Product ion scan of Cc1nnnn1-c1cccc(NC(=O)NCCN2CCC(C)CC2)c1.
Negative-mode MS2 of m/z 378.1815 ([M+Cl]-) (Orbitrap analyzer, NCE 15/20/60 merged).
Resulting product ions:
131.0491 (0.13) 131.0616 (0.03) 145.0645 (0.05) 146.0728 (0.06) 174.0782 (0.28) 342.2041 (1.00) 378.1809 (0.79)
